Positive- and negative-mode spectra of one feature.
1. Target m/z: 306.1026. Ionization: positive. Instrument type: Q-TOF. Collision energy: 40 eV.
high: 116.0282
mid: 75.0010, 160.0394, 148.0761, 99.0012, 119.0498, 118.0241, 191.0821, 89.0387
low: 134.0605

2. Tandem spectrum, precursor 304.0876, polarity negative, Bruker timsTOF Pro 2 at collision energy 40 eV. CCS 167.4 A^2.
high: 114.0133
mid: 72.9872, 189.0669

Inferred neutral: 305.0953 from 306.1026 as [M+H]+; 305.0949 from 304.0876 as [M-H]-
FORMULA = C13H15N5O2S
FRAGMENTS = from the [M+H]+ precursor, 160.0394 C9H6NO2+, 148.0761 C9H10NO+, 119.0498 C8H7O+, 116.0282 C3H6N3S+, 99.0012 C3H3N2S+
NAME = N-methyl-3-({[(5-methyl-1,3,4-thiadiazol-2-yl)carbamoyl]amino}methyl)benzamide
SMILES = CNC(=O)c1cccc(CNC(=O)Nc2nnc(C)s2)c1
